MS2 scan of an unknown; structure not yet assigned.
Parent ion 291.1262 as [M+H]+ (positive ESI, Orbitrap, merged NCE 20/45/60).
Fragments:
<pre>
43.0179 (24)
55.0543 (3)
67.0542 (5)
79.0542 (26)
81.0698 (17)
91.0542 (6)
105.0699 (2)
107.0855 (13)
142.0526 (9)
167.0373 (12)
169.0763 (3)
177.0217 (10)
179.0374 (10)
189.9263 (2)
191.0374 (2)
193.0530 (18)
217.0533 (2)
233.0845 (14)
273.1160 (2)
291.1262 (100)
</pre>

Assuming [M+H]+, subtracting the adduct gives 291.1262 - 1.0073 = 290.1189 Da for the neutral.
There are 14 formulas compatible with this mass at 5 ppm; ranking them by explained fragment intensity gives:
C16H19ClN2O +1.1 ppm, 99%
C15H19N2O2P +1.8 ppm, 96%
C11H16F2N4O3 -0.4 ppm, 92%
C13H22O5S +0.4 ppm, 92%
C14H15FN4O2 +3.5 ppm, 70%
Fragment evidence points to C16H19ClN2O; deviation +1.1 ppm, 8 rings plus double bonds.
Diagnostic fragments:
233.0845 C13H14ClN2+, loss of C3H6O
193.0530 C10H10ClN2+, loss of C6H10O
179.0374 C9H8ClN2+, loss of C7H12O
177.0217 C9H6ClN2+, loss of C7H14O
167.0373 C8H8ClN2+, loss of C8H12O
107.0855 C8H11+, loss of C8H9ClN2O
81.0698 C6H9+, loss of C10H11ClN2O
79.0542 C6H7+, loss of C10H13ClN2O
43.0179 C2H3O+, loss of C14H17ClN2
Cleaved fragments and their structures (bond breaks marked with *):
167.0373 *N(*)c1ccc(C#N)c(Cl)c1C
Assigned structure Cc1c(N2C3CCC2CC(C)(O)C3)ccc(C#N)c1Cl; molecular formula C16H19ClN2O.
